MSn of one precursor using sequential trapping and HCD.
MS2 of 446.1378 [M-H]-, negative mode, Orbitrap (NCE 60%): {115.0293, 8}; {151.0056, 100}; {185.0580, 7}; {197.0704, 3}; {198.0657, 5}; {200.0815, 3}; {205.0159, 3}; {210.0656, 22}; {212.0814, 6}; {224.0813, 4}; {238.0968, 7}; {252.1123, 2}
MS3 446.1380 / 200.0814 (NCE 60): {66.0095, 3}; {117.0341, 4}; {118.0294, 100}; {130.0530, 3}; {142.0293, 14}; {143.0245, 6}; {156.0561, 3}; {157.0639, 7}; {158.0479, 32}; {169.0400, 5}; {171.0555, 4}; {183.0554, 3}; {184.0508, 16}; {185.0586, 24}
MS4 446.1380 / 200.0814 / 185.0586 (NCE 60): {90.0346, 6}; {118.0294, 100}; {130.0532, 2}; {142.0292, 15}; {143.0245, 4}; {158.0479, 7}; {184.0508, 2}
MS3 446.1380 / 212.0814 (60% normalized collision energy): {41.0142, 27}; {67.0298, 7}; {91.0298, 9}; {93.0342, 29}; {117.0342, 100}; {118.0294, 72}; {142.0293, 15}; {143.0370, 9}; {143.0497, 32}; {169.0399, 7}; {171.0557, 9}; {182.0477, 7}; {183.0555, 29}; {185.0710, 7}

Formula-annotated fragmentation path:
C24H21ClN5O2-, minus C13H11ClN2O gives C11H10N3O-, minus CH3 gives C10H7N3O-
C24H21ClN5O2-, minus C12H11ClN2O gives C12H10N3O-
What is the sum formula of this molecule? C24H22ClN5O2. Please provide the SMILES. COc1ccc(-c2cc(N3CCC(C(=O)Nc4cc(Cl)ccc4C#N)CC3)ncn2)cc1.
